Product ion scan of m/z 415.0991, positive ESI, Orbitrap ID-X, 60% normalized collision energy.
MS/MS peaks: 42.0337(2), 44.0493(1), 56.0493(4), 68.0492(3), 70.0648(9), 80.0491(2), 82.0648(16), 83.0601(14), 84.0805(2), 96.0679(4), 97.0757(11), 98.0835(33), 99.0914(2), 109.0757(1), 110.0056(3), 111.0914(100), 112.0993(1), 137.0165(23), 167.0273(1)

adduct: [M+H]+
neutral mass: 414.0933
precursor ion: C18H19N6O2S2+
formula: C18H18N6O2S2
smiles: c1cc(-c2noc(CN3CCN(Cc4nc(-c5ccsc5)no4)CC3)n2)cs1
